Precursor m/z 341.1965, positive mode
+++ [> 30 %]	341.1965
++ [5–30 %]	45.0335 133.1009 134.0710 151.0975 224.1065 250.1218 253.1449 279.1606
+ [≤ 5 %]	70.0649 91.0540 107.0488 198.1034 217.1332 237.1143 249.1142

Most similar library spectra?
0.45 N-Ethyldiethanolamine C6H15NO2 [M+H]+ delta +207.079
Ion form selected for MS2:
[M+H]+
Neutral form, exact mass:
340.1899
Which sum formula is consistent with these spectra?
C19H24N4O2
Can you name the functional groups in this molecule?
alcohol; benzene ring; pyrazole; pyrimidine
Enter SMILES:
c1(-c2c(CC)nn3c(NCCOCCO)cc(C)nc23)ccccc1
MS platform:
Orbitrap ID-X
Energy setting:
NCE 20/45/60 merged
